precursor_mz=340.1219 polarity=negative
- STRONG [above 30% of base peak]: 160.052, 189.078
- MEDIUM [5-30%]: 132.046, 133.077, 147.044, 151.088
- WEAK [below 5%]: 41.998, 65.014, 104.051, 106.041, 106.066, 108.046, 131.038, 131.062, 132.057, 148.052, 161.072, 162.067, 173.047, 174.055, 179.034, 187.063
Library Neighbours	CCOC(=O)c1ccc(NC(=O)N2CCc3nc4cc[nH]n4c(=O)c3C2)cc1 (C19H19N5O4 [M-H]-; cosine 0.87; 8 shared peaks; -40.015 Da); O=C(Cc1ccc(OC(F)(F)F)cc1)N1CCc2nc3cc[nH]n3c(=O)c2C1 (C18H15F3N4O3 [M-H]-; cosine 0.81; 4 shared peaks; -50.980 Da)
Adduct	[M-H]-
Formula	C17H16FN5O2
Smiles	O=C(NCc1ccc(F)cc1)N1CCc2nc3cc[nH]n3c(=O)c2C1
Instrument	Orbitrap ID-X
Collision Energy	NCE 60%
